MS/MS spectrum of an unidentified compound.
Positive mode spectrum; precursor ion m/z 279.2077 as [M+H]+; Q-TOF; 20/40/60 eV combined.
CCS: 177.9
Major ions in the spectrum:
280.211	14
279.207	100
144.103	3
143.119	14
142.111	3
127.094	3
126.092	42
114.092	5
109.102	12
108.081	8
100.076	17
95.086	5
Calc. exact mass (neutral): 278.1994. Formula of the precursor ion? C16H27N2O2+. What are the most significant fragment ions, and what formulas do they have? 143.119 C7H15N2O+, 126.092 C7H12NO+, 100.076 C5H10NO+. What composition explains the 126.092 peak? C7H12NO+. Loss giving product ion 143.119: C9H12O. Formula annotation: C16H26N2O2. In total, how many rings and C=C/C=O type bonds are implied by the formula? 5. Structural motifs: amide; alcohol; tertiary amine; pyrrolidine. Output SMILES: O=C(CC1CC2CCC1C2)N1CC(N2CCC(O)C2)C1.
